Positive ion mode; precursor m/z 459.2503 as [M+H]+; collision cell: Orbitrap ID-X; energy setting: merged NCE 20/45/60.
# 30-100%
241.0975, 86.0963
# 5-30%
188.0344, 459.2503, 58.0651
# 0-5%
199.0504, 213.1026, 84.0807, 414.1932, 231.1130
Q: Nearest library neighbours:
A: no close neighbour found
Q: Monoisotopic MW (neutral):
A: 458.2430
Q: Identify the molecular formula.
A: C26H30N6O2
Q: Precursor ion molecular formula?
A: C26H31N6O2+
Q: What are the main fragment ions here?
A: 241.0975 C14H13N2O2+, 86.0963 C5H12N+, 58.0651 C3H8N+
Q: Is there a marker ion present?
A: 58.0651 = dimethyliminium
Q: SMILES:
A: CC1CCNC(=O)c2cc3ccc(C(=O)Nc4nc5ccccc5n4CCCN(C)C)cc3n21
